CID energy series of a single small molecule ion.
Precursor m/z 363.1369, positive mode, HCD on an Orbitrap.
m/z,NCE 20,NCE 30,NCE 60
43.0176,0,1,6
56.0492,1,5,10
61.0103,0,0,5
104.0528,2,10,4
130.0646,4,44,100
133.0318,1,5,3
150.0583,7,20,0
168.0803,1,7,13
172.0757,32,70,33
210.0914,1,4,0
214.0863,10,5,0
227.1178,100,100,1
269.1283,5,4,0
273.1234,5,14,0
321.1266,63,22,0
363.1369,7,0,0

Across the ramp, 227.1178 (C14H15N2O+) is the base peak at the low end and 130.0646 (C9H8N+) at the high end.
ADDUCT: [M+H]+
FRAGMENTS: 321.1266 C16H21N2O3S+; 273.1234 C15H17N2O3+; 227.1178 C14H15N2O+; 172.0757 C11H10NO+; 168.0803 C12H10N+; 150.0583 C5H12NO2S+; 130.0646 C9H8N+
FORMULA: C18H22N2O4S
CLASS: Amino acids, peptides, and analogues
NAME: (2S)-2-[3-(3-acetylindol-1-yl)propanoylamino]-4-methylsulfanylbutanoic acid
SMILES: CSCCC(NC(=O)CCn1cc(C(C)=O)c2ccccc21)C(=O)O
